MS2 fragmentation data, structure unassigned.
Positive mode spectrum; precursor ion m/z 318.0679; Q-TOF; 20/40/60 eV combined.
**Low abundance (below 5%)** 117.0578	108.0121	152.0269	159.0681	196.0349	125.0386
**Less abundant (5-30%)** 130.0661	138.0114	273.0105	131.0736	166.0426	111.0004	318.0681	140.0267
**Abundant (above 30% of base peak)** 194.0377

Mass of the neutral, [M+H]+ basis: 318.0679 - 1.0073 = 317.0606 Da
67 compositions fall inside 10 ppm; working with C12H16ClN3O3S (+1.7 ppm; RDBE 6).
So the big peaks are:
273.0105 C10H10ClN2O3S+, loss of dimethylamine or ethylamine (C2H7N)
140.0267 C7H7ClN+, loss of C5H10N2O3S
131.0736 C9H9N+, loss of C3H8ClN2O3S
130.0661 C9H8N+, loss of C3H9ClN2O3S
The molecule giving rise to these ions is CN(C)S(=O)(=O)NC1CC(=O)N(c2ccccc2Cl)C1 (C12H16ClN3O3S).
